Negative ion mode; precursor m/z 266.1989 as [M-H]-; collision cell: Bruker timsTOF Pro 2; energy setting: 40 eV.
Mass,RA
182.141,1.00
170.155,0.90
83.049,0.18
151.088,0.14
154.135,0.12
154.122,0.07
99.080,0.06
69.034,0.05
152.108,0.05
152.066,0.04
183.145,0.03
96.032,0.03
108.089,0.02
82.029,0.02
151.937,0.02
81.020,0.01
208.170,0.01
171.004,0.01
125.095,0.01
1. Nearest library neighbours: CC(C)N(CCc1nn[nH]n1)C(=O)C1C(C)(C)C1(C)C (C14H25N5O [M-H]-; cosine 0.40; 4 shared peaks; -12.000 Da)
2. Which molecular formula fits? C13H25N5O
3. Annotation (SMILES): CC(C)CC(=O)N(CCc1nn[nH]n1)CC(C)(C)C
